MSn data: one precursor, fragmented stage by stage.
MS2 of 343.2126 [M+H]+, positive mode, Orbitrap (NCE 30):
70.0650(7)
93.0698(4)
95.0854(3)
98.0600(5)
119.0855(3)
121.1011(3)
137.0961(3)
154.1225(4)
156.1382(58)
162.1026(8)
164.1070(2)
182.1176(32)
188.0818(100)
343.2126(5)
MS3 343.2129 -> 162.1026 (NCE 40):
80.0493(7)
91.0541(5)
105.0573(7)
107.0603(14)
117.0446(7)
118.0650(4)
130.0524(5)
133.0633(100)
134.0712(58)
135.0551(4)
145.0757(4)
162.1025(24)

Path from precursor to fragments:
C19H27N4O2+ -(C10H15NO2)-> C9H12N3+
What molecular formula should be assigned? C19H26N4O2
Best-matching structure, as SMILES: CCn1ncc2ccc(NC(=O)N3CCCC3C3CCOCC3)cc21
